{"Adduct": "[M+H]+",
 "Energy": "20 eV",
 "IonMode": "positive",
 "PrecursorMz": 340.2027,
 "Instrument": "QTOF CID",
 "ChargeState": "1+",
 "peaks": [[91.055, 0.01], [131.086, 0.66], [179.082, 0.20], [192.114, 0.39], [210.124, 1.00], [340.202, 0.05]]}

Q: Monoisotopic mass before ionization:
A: 339.1947
Q: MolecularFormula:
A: C20H25N3O2
Q: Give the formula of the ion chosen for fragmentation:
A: C20H26N3O2+
Q: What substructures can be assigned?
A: amide, benzene ring
Q: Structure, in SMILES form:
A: CCc1n[nH]c(=O)c(C(=O)N(C)C2CCc3ccccc3C2)c1CC
